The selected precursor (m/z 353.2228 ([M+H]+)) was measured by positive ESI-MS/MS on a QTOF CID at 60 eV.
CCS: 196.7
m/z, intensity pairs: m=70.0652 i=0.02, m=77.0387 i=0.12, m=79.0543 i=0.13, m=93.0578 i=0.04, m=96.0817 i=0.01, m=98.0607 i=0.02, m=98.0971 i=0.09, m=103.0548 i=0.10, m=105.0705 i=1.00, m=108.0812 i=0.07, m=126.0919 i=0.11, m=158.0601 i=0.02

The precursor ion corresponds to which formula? C22H29N2O2+
State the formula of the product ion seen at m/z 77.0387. C6H5+
Product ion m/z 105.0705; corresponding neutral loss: C14H20N2O2
What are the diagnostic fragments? 77.0387 = phenyl
Empirical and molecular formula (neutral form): C22H28N2O2
Rings/DBs: 10
Substructures: amide; tertiary amine; benzene ring; piperidine
SMILES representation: c1cc(C)cc(COc2ccc(CNC(=O)C3CCN(C)CC3)cc2)c1
